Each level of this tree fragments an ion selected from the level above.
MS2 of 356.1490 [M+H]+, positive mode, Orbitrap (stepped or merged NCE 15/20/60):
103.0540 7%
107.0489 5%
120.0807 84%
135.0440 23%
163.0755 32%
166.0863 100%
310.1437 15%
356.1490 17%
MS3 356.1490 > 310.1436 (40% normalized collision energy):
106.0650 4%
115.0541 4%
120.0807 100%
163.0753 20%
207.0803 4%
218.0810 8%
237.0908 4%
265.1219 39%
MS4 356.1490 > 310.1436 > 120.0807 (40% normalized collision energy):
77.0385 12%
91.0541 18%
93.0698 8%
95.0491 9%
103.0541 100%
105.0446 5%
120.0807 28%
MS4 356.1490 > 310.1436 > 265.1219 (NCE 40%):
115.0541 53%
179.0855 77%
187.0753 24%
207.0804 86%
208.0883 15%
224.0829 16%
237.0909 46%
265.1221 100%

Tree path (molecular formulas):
C20H22NO5+ -(CH2O2)-> C19H20NO3+ -(C11H10O3)-> C8H10N+
C20H22NO5+ -(CH2O2)-> C19H20NO3+ -(CH3NO)-> C18H17O2+
Q: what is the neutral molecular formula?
C20H21NO5
Which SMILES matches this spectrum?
O=C(Cc1ccc2c(c1)OCCCO2)NC(Cc1ccccc1)C(=O)O
